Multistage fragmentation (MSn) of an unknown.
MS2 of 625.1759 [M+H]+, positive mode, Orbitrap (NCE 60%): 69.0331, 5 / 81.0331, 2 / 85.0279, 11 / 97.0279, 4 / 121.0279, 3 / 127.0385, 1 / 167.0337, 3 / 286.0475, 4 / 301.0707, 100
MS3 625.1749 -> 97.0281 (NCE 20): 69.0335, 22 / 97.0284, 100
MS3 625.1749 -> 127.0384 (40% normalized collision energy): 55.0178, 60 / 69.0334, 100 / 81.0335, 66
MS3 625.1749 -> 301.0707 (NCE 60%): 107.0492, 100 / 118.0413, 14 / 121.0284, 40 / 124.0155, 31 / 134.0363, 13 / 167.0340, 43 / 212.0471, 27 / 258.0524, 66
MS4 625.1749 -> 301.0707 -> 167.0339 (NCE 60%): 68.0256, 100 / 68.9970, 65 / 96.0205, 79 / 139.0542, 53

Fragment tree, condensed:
C28H33O16+ -(C23H28O14)-> C5H5O2+
C28H33O16+ -(C22H26O13)-> C6H7O3+
C28H33O16+ -(C12H20O10)-> C16H13O6+
1. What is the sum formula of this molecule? C28H32O16
2. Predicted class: Flavonoids / Flavonoid glycosides
3. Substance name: Complanatuside
4. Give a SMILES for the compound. c1c(OC)cc2oc(-c3ccc(OC4OC(CO)C(O)C(O)C4O)cc3)c(OC3OC(CO)C(O)C(O)C3O)c(=O)c2c1O
5. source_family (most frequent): Fabaceae
